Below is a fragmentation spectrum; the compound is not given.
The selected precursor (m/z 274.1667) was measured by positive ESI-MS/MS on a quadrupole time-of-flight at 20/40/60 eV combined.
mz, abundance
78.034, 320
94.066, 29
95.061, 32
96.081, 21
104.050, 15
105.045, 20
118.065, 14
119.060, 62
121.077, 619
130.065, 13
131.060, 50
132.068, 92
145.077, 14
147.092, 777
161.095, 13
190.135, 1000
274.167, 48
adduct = [M+H]+
neutral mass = 273.1590
formula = C14H19N5O
groups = tertiary amine; aniline nitrogen; pyridine; piperazine
smiles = Cc1noc(C(C)N2CCN(c3ccccn3)CC2)n1
